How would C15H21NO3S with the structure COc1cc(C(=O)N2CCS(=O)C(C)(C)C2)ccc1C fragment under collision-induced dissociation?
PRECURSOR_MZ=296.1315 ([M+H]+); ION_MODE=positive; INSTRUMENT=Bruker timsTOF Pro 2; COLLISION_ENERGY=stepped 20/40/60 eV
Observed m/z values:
77.0058 (30, C2H5OS+), 77.0390 (102, C6H5+), 91.0545 (378, C7H7+), 102.0373 (29, C4H8NS+), 105.0337 (31, C7H5O+), 106.0416 (51, C7H6O+), 121.0652 (184, C8H9O+), 130.0688 (124, C6H12NS+), 149.0603 (999, C9H9O2+), 220.1339 (62, C13H18NO2+), 296.1322 (159, C15H22NO3S+)
